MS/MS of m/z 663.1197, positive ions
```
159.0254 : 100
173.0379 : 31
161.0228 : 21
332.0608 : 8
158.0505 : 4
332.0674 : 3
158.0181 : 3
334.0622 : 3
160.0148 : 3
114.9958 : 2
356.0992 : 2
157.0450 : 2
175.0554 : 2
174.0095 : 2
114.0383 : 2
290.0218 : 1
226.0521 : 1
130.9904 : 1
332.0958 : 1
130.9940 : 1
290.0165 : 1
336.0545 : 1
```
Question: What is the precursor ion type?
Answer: [2M+H]+
Question: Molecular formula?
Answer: C13H15ClFN3O2S
Question: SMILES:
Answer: CC(C)n1cnc(S(=O)(=O)N(C)c2ccc(F)c(Cl)c2)c1
Question: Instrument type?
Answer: Bruker timsTOF Pro 2
Question: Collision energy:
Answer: 60 eV
Question: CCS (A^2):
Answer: 229.8
